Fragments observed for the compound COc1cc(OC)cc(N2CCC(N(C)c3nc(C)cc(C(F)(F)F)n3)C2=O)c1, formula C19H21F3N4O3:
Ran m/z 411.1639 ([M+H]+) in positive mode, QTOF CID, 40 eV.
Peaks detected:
Major (> 30 %):
166.087
Moderate (5–30 %):
192.102 [C11H14NO2+]	218.090 [C9H11F3N3+]	230.091 [C10H11F3N3+]
Minor (≤ 5 %):
138.068	151.064	220.097 [C12H14NO3+]
CCS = 198.3
